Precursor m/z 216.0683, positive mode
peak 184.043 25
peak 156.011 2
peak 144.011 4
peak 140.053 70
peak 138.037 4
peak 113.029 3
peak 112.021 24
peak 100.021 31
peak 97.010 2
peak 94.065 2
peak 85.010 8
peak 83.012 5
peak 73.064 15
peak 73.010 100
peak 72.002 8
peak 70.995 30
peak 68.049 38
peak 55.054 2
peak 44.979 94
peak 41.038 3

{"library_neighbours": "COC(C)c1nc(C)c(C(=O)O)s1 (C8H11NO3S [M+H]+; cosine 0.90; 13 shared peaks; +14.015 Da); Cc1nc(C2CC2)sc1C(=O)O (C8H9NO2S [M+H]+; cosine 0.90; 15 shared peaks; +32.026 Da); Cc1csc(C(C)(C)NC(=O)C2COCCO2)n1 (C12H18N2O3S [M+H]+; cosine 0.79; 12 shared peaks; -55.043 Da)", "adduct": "[M+H]+", "formula": "C9H13NO3S", "groups": "carboxylic acid, methoxy, thiazole", "smiles": "COC(C)(C)c1nc(C)c(C(=O)O)s1", "name": "2-(2-methoxypropan-2-yl)-4-methyl-1,3-thiazole-5-carboxylic acid", "instrument": "Orbitrap ID-X", "collision_energy": "60% (normalized)"}
